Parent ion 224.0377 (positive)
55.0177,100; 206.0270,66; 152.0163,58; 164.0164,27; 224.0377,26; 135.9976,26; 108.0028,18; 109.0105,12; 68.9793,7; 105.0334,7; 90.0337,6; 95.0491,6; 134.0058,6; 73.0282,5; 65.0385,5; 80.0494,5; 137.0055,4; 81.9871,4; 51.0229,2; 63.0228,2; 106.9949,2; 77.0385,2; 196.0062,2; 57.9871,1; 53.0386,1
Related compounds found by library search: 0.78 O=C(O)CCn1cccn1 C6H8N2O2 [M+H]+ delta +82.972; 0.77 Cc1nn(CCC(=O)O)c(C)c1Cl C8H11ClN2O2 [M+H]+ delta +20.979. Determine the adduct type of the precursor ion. [M+H]+. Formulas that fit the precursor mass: C10H9NO3S (+0.5 ppm), C8H11F2NS2 (+1.5 ppm), C7H10FNO4S (-4.6 ppm); 6 CHNOPSFCl formulas within 5 ppm. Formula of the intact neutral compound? C10H9NO3S. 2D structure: O=C(O)CCn1sc2ccccc2c1=O. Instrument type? Orbitrap ID-X, MSn scans merged into one pseudo-MS2. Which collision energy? merged NCE 15/20/40/60.
